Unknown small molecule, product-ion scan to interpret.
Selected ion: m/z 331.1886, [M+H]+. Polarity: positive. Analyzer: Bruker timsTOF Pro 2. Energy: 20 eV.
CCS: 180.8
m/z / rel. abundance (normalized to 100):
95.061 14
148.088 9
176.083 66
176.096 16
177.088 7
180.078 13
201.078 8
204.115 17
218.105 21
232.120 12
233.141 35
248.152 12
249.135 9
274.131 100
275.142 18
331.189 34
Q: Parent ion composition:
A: C16H23N6O2+
Q: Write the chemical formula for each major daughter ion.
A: 274.131 C13H16N5O2+; 248.152 C12H18N5O+; 233.141 C12H17N4O+; 218.105 C10H12N5O+; 204.115 C11H14N3O+; 180.078 C8H10N3O2+; 176.083 C9H10N3O+; 95.061 C5H7N2+
Q: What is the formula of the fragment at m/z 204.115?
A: C11H14N3O+
Q: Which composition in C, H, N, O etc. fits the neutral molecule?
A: C16H22N6O2
Q: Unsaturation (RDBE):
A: 9
Q: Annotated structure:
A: n1(C)nccc1C1C(NCc2noc(CC)n2)CC(=O)N1C1CC1
